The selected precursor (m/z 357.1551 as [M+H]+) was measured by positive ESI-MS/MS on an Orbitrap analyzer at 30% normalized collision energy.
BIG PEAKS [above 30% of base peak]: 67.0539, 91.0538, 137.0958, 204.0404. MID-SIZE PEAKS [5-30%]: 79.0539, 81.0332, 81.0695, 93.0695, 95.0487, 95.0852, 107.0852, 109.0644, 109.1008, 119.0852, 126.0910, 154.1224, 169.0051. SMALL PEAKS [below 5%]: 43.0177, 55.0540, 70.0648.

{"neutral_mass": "356.1485", "precursor_ion": "C18H21N4O4+", "formula": "C18H20N4O4", "smiles": "C1CCC12C(NC(=O)c1cc(C)c3c(=O)[nH]c(=O)[nH]c3n1)C1CCOC12"}
